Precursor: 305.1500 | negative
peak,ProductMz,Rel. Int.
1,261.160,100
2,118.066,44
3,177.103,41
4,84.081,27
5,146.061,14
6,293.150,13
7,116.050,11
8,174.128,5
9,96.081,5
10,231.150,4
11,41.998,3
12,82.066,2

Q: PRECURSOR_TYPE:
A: [M-H]-
Q: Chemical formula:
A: C16H22N2O4
Q: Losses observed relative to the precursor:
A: CO2 (carbon dioxide) to 261.160
Q: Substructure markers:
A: 41.998 = cyanate
Q: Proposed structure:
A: Cc1cccc(C(NC(=O)N(C)C2CCOCC2)C(=O)O)c1
Q: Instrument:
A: Orbitrap ID-X
Q: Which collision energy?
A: NCE 20
